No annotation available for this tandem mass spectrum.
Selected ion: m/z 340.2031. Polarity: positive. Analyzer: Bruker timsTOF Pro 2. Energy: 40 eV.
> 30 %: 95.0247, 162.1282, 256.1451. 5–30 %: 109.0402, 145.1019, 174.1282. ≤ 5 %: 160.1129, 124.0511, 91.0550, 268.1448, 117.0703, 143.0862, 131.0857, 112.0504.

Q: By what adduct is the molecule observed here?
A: [M+H]+
Q: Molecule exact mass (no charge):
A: 339.1947
Q: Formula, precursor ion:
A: C20H26N3O2+
Q: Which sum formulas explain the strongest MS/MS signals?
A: 256.1451 C15H18N3O+; 162.1282 C11H16N+; 145.1019 C11H13+; 109.0402 C5H5N2O+; 95.0247 C4H3N2O+
Q: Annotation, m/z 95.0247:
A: C4H3N2O+
Q: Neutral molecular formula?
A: C20H25N3O2
Q: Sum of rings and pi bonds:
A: 10
Q: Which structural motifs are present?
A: amide, benzene ring, pyrrolidine, pyrazole
Q: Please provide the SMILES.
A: O=C(c1ccnn1C1CCOCC1)N1CCC(Cc2ccccc2)C1
